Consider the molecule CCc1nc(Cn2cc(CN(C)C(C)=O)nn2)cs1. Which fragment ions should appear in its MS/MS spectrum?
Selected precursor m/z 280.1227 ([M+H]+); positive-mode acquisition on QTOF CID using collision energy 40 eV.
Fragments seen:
| m/z | rel. int. | ion |
|---|---|---|
| 70.9960 | 22 |  |
| 97.0114 | 2 | C5H5S+ |
| 124.0225 | 6 | C6H6NS+ |
| 126.0380 | 100 | C6H8NS+ |
| 137.0175 | 2 |  |
| 152.0535 | 9 |  |
| 164.0410 | 2 |  |
| 179.0643 | 4 |  |
